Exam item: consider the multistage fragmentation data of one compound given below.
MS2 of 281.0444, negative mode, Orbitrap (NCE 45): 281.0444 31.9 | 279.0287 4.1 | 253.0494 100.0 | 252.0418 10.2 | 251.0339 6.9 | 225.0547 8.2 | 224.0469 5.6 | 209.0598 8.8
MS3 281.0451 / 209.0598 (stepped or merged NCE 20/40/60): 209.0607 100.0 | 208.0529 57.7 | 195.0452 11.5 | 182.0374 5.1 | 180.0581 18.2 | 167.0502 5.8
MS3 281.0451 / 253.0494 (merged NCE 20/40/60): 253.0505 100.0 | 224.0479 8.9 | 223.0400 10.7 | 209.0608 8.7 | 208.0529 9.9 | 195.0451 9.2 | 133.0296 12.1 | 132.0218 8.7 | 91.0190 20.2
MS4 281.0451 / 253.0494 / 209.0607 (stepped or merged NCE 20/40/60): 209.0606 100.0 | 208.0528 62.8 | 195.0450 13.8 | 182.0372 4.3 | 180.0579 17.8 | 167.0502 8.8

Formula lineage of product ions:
C16H9O5-, minus C2O3 gives C14H9O2-
C16H9O5-, minus CO gives C15H9O4-, minus CO2 gives C14H9O2-
- Precursor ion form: [M-H]-
- Proposed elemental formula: C16H10O5
- Which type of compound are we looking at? Phenylpropanoids and polyketides / Isoflavonoids
- Origin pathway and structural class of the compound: Shikimates and Phenylpropanoids / Isoflavonoids
- Connectivity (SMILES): O1COc2ccc(-c3coc4cc(O)ccc4c3=O)cc21
- Structure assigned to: Pseudobaptigenin
